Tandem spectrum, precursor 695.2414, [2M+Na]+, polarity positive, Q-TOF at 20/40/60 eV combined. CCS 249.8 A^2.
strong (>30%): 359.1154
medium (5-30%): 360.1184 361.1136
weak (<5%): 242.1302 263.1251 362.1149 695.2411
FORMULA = C15H20N4O3S
RDBE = 8
